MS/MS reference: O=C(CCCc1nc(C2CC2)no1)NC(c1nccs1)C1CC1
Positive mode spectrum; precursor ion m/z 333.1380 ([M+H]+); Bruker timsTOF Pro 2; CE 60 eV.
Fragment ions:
tall	123.014 [C6H5NS+], 136.022 [C7H6NS+], 138.038 [C7H8NS+]
medium	94.065 [C6H8N+], 98.006 [C4H4NS+], 105.058 [C7H7N+], 125.010
short	78.034 [C5H4N+], 80.050 [C5H6N+], 86.006 [C3H4NS+], 104.050 [C7H6N+], 111.027
